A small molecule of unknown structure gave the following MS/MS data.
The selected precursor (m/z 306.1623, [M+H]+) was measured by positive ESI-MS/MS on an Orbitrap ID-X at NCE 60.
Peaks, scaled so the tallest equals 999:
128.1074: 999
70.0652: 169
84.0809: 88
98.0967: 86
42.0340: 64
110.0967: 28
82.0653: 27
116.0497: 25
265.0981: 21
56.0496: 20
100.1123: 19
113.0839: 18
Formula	C16H20FN3O2
Smiles	Cc1cc(-c2noc(C(C)N3CCOC(C)C3)n2)ccc1F
